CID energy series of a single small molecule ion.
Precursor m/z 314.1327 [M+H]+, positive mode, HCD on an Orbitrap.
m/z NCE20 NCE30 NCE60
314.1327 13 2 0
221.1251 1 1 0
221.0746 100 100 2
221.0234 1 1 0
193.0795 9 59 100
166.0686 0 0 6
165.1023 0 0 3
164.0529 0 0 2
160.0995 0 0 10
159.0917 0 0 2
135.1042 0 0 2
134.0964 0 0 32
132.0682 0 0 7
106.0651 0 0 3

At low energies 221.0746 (C11H13N2OS+) dominates the spectrum; 193.0795 (C10H13N2S+) does so at high energies.
Formula: C17H19N3OS
Smiles: Cc1nc(SCC(=O)Nc2ccccc2)nc2c1CCCC2
Name: 2-[(4-methyl-5,6,7,8-tetrahydroquinazolin-2-yl)sulfanyl]-N-phenylacetamide
